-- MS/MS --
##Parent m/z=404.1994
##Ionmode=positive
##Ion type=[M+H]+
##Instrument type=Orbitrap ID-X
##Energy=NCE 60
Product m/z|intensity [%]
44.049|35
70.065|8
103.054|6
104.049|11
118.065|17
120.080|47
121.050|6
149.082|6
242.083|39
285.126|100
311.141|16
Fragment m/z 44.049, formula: C2H6N+. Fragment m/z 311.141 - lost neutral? C6H7N. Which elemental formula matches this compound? C22H22FN7. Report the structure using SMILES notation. Cn1ncc2c(N3CCN(c4ccccc4)CC3)nc(Nc3cccc(F)c3)nc21.
